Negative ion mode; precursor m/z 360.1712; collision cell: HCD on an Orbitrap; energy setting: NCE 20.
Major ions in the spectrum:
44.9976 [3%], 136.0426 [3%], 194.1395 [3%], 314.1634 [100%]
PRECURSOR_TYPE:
[M+HCOO]-
Determine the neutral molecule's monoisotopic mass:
315.1729
What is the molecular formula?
C13H25N5O2S
PRECURSOR_FORMULA:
C14H26N5O4S-
RDB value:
4
Give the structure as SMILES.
CCCCS(=O)(=O)NCCNc1cc(NCC)nc(C)n1
